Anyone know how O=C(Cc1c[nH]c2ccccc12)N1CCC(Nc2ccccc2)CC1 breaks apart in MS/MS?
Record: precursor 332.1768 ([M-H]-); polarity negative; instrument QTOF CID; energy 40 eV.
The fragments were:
strong (>30%): 92.051 [C6H6N-] 118.067 [C8H8N-] 128.051 [C9H6N-] 175.124 [C11H15N2-] 332.178 [C21H22N3O-]
medium (5-30%): 116.052 [C8H6N-] 130.067 [C9H8N-] 144.081 [C10H10N-] 156.046 [C10H6NO-] 157.053 [C10H7NO-]
weak (<5%): 173.108 [C11H13N2-]
